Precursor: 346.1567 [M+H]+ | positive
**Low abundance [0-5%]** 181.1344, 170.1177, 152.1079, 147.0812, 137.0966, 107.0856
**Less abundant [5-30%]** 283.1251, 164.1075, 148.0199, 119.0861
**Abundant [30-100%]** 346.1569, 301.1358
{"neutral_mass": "345.1489", "formula": "C18H20FN3O3", "fragments": "301.1358 C17H18FN2O2+, 283.1251 C17H16FN2O+, 164.1075 C10H14NO+, 148.0199 C8H3FNO+, 119.0861 C9H11+", "neutral_losses": "CH3NO (formamide (or NH3 + CO)) to 301.1358", "name": "(2R,5S)-5-[1-(3-cyano-4-fluorobenzoyl)piperidin-4-yl]oxolane-2-carboxamide", "smiles": "NC(=O)C1CCC(C2CCN(C(=O)c3ccc(F)c(C#N)c3)CC2)O1", "instrument": "Bruker timsTOF Pro 2", "collision_energy": "20 eV", "ccs": "178.9"}
